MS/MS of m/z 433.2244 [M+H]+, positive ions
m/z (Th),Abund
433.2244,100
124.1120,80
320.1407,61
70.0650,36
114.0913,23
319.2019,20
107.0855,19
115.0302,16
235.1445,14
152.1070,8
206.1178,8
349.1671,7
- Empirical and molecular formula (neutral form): C22H29FN4O4
- Assign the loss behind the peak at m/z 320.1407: C6H11NO
- Identify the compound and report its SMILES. O=C(C1CC(=O)N(C2CCOCC2)C1)N1CC2CCCC2(COc2ncc(F)cn2)C1
- Instrument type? Orbitrap ID-X
- Which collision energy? NCE 20/30/60 merged
